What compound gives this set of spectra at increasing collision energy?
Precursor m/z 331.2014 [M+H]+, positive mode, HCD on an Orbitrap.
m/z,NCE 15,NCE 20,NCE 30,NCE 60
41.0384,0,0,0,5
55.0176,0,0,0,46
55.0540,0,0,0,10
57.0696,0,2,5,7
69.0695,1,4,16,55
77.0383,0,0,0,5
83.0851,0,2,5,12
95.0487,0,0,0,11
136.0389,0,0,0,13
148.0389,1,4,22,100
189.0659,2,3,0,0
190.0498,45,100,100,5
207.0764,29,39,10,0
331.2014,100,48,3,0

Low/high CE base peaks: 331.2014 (C19H27N2O3+) / 148.0389 (C8H6NO2+).
Major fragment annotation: 207.0764 C10H11N2O3+, 190.0498 C10H8NO3+, 148.0389 C8H6NO2+, 136.0389 C7H6NO2+, 95.0487 C6H7O+, 83.0851 C6H11+, 69.0695 C5H9+, 55.0540 C4H7+
MolecularFormula: C19H26N2O3
Likely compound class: Organoheterocyclic compounds > Benzoxazoles > Benzoxazolones
SMILES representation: CC1CC(NC(=O)CCn2c(=O)oc3ccccc32)CC(C)(C)C1
